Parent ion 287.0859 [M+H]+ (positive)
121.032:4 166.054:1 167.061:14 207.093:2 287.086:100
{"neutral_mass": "286.0787", "formula": "C12H15FN2O3S", "smiles": "CC(CS(C)(=O)=O)N(C)c1nc2c(F)cccc2o1", "instrument": "Orbitrap ID-X", "collision_energy": "20% (normalized)"}
